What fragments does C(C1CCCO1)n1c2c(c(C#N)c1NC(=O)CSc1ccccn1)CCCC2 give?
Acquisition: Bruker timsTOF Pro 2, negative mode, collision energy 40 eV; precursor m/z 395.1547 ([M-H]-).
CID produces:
110.0071 (47, C5H4NS-), 124.0230 (10, C6H6NS-), 132.0558 (3), 150.0015 (4, C7H4NOS-), 159.0805 (9), 160.0878 (100, C9H10N3-), 176.0413 (9), 186.0666 (12, C10H8N3O-), 236.1062 (12), 237.1149 (76), 261.1064 (16, C14H17N2OS-), 321.1739 (20)
Ion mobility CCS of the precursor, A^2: 196.4
